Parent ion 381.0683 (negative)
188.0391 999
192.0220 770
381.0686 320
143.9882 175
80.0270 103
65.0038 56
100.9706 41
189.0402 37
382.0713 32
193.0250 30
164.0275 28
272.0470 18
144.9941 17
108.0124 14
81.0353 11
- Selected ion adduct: [M-H]-
- Monoisotopic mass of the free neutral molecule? 382.0754
- Identify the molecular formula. C17H19ClN2O4S
- Which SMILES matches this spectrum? CN(C)S(=O)(=O)c1cc(C(=O)NC2CC2c2cccc(Cl)c2)oc1C
- MS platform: Bruker timsTOF Pro 2
- Collision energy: 20/40/60 eV combined
- Collision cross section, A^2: 202.7
